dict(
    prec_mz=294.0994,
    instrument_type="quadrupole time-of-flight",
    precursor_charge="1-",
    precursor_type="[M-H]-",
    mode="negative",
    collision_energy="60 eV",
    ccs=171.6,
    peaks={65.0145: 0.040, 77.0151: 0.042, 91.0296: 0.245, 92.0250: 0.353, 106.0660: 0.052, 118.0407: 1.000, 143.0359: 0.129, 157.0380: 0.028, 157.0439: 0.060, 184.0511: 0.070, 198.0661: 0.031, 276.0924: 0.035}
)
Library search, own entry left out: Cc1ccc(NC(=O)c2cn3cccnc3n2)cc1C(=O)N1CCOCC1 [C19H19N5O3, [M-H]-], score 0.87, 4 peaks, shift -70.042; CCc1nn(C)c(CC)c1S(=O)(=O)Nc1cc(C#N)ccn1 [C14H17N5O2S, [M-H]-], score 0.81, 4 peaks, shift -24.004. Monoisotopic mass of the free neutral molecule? 295.1069. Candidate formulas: C15H13N5O2 (-0.8 ppm), C8H18F4N3O2P (-2.0 ppm), C12H19F2NO3S (+4.4 ppm), C12H14FN5O3 (-4.7 ppm); 28 CHNOPSFCl formulas within 10 ppm. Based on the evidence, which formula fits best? C15H13N5O2. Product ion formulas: 143.0359 C7H3N4-; 118.0407 C6H4N3-; 106.0660 C7H8N-. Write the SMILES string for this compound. Cc1cccc(NC(=O)c2cn3cccnc3n2)c1C(N)=O.
